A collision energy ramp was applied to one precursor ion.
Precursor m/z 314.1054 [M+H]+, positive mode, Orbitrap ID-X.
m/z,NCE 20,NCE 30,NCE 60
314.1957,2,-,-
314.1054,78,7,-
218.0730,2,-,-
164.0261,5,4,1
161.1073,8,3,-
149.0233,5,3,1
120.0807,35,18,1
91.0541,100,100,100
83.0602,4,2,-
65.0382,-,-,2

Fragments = 120.0807 C8H10N+, 91.0541 C7H7+
Formula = C17H16ClN3O
Name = 1-benzyl-3-(4-chlorophenyl)-1-(2-cyanoethyl)urea
Smiles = N#CCCN(Cc1ccccc1)C(=O)Nc1ccc(Cl)cc1
